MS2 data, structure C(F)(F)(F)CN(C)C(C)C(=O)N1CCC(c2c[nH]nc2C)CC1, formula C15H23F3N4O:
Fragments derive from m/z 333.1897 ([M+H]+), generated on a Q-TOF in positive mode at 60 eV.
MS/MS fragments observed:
140.069: 100 C5H9F3N+
120.062: 3 C5H8F2N+
112.038: 2 C3H5F3N+
92.031: 3 C3H4F2N+
90.071: 12
71.073: 7 C4H9N+
CCS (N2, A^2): 179.6
